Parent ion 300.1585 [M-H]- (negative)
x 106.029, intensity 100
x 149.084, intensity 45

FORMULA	C14H19N7O
PRECURSOR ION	C14H18N7O-
FRAGMENTS	149.084 C7H9N4-
SMILES	CC(NC(=O)Nc1nn(C(C)C)cc1C#N)c1cnn(C)c1
INSTRUMENT	Bruker timsTOF Pro 2
COLLISION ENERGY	stepped 20/40/60 eV
CCS	180.3
